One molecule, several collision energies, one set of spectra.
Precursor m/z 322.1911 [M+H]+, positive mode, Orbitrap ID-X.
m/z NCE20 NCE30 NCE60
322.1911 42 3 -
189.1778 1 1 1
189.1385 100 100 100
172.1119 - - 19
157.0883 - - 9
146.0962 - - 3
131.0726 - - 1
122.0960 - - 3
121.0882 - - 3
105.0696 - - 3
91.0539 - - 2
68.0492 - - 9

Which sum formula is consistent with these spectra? C20H23N3O
Translate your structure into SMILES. c1cccc(C)c1NC(=O)N(C1=NCCC1)c1ccc(C)c(C)c1
